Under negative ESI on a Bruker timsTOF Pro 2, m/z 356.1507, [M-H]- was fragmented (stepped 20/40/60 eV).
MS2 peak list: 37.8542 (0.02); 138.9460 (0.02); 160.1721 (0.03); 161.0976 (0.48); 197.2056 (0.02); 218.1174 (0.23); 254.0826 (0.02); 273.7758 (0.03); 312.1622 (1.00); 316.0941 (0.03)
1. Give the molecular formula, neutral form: C20H23NO5
2. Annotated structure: Cc1oc(CN(C)C(=O)C2(c3ccccc3)CCOCC2)cc1C(=O)O
